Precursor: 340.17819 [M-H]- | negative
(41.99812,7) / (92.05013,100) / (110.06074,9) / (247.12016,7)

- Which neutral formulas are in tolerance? C18H23N5O2 (+0.9 ppm), C12H29Cl2N7 (-2.0 ppm), C10H27N7O4S (+2.8 ppm), C17H27NO6 (+4.8 ppm); 16 CHNOPSFCl formulas within 5 ppm
- Which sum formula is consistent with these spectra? C18H23N5O2
- Any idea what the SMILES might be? CN(C(=O)C1CCCN(C(=O)Nc2ccccc2)C1)c1cnn(C)c1
- So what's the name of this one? N3-methyl-N3-(1-methyl-1H-pyrazol-4-yl)-N1-phenylpiperidine-1,3-dicarboxamide
- MS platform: Orbitrap ID-X
- CE: NCE 30%
